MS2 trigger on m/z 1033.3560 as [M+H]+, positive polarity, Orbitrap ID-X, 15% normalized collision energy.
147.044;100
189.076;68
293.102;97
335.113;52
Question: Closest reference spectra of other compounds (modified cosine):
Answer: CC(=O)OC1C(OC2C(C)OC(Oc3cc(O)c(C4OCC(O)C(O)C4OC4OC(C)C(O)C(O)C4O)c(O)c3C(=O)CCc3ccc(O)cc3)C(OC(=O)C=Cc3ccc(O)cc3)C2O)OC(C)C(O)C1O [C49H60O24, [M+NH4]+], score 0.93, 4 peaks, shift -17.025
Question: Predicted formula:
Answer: C49H60O24
Question: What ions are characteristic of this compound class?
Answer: 147.044 = coumaroyl acylium
Question: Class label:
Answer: Carbohydrates and carbohydrate conjugates
Question: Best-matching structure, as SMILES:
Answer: CC(=O)OC1C(C)OC(OC2C(C)OC(OC3C(C)OC(c4c(O)cc(OC5OC(CO)C(O)C5O)c(C(=O)CCc5ccc(O)cc5)c4O)C(O)C3O)C(O)C2OC(=O)C=Cc2ccc(O)cc2)C(O)C1O
